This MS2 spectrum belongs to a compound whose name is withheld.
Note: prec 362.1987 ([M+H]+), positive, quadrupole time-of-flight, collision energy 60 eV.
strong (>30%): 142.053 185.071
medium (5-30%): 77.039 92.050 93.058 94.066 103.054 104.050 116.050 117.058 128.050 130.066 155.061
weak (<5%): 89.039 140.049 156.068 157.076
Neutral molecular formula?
C21H23N5O
2D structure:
C1CN(C(=O)c2nn(-c3ccccc3)cc2C)CCN1Cc1cccnc1
Compound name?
1-(4-methyl-1-phenyl-1H-pyrazole-3-carbonyl)-4-[(pyridin-3-yl)methyl]piperazine
